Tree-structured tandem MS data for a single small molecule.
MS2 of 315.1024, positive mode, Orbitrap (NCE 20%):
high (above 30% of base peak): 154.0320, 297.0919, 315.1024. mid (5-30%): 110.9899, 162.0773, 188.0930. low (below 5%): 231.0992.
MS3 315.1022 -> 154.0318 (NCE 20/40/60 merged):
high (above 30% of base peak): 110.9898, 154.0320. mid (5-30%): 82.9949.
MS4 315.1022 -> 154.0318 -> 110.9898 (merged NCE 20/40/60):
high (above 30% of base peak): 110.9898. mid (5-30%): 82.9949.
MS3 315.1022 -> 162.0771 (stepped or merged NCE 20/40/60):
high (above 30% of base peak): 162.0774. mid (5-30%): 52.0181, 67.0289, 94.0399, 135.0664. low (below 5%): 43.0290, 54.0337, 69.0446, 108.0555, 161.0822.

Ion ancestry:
C14H15N6OS+ -(C7H7N5)-> C7H8NOS+ -(C2H5N)-> C5H3OS+
C14H15N6OS+ -(C7H7NOS)-> C7H8N5+
So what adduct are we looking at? [M+H]+. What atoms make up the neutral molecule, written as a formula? C14H14N6OS. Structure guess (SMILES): O=C(NCCNc1ccc(-n2cccn2)nn1)c1cccs1. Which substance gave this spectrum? N-(2-((6-(1H-pyrazol-1-yl)pyridazin-3-yl)amino)ethyl)thiophene-2-carboxamide.
